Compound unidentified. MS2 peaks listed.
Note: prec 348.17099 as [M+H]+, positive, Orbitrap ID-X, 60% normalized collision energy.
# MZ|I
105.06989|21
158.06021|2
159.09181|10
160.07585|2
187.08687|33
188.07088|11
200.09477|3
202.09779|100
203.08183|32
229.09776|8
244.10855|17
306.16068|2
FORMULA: C21H21N3O2
SMILES: CC(=O)Nc1cc(C(=O)NC(C)c2ccccc2)c2ccc(C)nc2c1
NAME: 7-ACETAMIDO-2-METHYL-N-(1-PHENYLETHYL)QUINOLINE-5-CARBOXAMIDE
